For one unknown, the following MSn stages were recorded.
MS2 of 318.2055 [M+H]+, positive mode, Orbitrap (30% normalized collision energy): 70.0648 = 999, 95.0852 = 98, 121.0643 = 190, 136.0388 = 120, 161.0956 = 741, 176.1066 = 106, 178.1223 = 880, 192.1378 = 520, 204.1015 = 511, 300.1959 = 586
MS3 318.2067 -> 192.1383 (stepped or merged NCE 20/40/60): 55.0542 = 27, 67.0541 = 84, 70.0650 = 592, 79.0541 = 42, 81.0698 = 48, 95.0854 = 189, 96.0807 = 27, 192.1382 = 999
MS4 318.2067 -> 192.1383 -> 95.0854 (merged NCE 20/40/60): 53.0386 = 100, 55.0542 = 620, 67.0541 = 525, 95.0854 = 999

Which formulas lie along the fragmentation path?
C19H28NO3+ -(C7H10O2)-> C12H18NO+ -(C5H7NO)-> C7H11+
Formula: C19H27NO3
Name: 2-(1-hydroxycyclohexyl)-1-[2-(2-methoxyphenyl)pyrrolidin-1-yl]ethan-1-one
Smiles: COc1ccccc1C1CCCN1C(=O)CC1(O)CCCCC1
